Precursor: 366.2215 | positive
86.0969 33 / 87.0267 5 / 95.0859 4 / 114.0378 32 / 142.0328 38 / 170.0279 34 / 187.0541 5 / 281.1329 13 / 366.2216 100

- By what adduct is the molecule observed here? [M+H]+
- What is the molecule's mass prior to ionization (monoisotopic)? 365.2137
- Possible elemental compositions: C19H28F5N (+0.1 ppm), C27H27N (-0.3 ppm), C19H31N3O2S (+1.4 ppm), C17H33FNO4P (+3.0 ppm); 34 CHNOPSFCl formulas within 10 ppm
- Which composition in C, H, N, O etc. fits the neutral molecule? C19H31N3O2S
- Enter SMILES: Cc1sc(=O)n(CC(=O)NCC2(N3CCCCC3)CCCCC2)c1C
- Name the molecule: 2-(4,5-dimethyl-2-oxo-2,3-dihydro-1,3-thiazol-3-yl)-N-{[1-(piperidin-1-yl)cyclohexyl]methyl}acetamide
- MS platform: Bruker timsTOF Pro 2
- Collision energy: 20/40/60 eV combined
- Collision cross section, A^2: 183.1
